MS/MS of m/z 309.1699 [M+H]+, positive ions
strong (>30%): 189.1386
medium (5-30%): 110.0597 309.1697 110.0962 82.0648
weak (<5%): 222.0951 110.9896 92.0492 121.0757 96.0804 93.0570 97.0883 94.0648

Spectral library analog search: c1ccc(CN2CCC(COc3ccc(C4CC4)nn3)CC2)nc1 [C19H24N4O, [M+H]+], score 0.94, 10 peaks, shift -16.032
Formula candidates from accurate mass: C11H17FN10 (+1.5 ppm), C18H28S2 (-2.0 ppm), C14H25FO6 (-2.9 ppm), C18H20N4O (-3.5 ppm), C12H25ClN4O3 (+3.6 ppm); 13 CHNOPSFCl formulas within 5 ppm
Q: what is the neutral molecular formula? C18H20N4O
Key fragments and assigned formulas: 189.1386 C12H17N2+; 110.0962 C7H12N+; 110.0597 C6H8NO+; 92.0492 C6H6N+; 82.0648 C5H8N+
Annotated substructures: tertiary amine; nitrile; pyridine; piperidine
What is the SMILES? C(#N)c1ccnc(OCC2CCN(Cc3cccnc3)CC2)c1
Instrument: Orbitrap ID-X
CE: NCE 20/30/60 merged
